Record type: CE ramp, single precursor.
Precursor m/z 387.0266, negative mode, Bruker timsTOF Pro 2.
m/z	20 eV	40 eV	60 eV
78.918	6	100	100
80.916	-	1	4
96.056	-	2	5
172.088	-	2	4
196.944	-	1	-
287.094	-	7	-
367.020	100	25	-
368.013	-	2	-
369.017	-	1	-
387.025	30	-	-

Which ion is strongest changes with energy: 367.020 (C17H12BrN4O-) at the low end, 78.918 (Br-) at the high end.
Ion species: [M-H]-. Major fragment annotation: 367.020 C17H12BrN4O-, 78.918 Br-. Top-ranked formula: C17H14BrFN4O. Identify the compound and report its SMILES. Cc1nc(C)n(-c2ccc(C(=O)Nc3ccc(Br)cc3F)cc2)n1.
